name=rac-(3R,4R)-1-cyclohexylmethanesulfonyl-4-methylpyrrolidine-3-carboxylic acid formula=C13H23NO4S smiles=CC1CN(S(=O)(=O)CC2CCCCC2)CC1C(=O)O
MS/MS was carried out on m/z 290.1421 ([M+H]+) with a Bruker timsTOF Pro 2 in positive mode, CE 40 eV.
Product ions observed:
67.054	3	C5H7+
68.050	4	C4H6N+
69.070	8	C5H9+
81.058	4	C5H7N+
82.066	12	C5H8N+
83.050	19	C5H7O+
84.081	100	C5H10N+
97.102	33	C7H13+
112.076	39	C6H10NO+
130.033	11	C5H8NOS+
130.088	9	C6H12NO2+
176.039	20	C6H10NO3S+
Ion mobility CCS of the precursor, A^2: 165.0
